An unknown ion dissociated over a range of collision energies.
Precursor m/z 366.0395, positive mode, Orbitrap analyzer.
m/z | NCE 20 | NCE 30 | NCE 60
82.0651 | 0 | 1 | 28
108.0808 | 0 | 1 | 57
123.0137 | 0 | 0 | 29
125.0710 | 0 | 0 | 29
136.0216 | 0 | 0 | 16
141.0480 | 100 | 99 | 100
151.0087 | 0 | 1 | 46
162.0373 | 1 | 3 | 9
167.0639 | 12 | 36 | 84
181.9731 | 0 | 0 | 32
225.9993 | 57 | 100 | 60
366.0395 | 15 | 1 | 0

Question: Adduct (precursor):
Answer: [M+H]+
Question: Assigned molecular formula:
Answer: C15H15N3O2S3
Question: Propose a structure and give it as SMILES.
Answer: Cc1cc(C)nc(SCCS(=O)(=O)c2nc3ccccc3s2)n1
